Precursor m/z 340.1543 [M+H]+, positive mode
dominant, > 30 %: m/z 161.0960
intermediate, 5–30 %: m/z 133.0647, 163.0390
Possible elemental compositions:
C20H21NO4 (-0.1 ppm), C11H23FN5O4P (-0.4 ppm), C8H21F4N7OS (+1.7 ppm); 24 CHNOPSFCl formulas within 5 ppm
Chemical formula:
C20H21NO4
Proposed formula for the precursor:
C20H22NO4+
Major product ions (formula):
163.0390 C9H7O3+, 161.0960 C11H13O+, 133.0647 C9H9O+
The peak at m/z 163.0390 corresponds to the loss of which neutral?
C11H15NO
Structural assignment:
C(=O)(OC)c1ccc(C(=O)NC(C)Cc2ccc3c(c2)CCO3)cc1
Which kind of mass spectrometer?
Orbitrap ID-X
CE:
NCE 30
